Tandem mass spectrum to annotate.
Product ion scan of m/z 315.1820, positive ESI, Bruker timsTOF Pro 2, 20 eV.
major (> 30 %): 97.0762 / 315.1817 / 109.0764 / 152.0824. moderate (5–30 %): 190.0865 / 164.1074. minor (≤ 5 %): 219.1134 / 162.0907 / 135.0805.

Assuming [M+H]+, what neutral mass results? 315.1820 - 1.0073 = 314.1747 Da.
28 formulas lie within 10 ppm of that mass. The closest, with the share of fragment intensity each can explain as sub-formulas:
C10H22N10S -0.8 ppm, 100%
C17H22N4O2 +1.4 ppm, 100%
C12H23ClN8 +4.1 ppm, 100%
C10H19FN10O +6.3 ppm, 100%
Peak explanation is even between C17H22N4O2 and C10H22N10S. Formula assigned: C17H22N4O2 (+1.4 ppm, RDBE 9).
The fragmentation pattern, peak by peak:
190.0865 C11H12NO2+, loss of C6H11N3
164.1074 C10H14NO+, loss of C7H9N3O
152.0824 C7H10N3O+, loss of C10H13NO
109.0764 C6H9N2+, loss of C11H14N2O2
97.0762 C5H9N2+, loss of C12H14N2O2
Result: N-[(1,5-dimethyl-1H-pyrazol-4-yl)methyl]-7-methoxy-1,2,3,4-tetrahydroisoquinoline-2-carboxamide | C17H22N4O2 | COc1ccc2c(c1)CN(C(=O)NCc1cnn(C)c1C)CC2
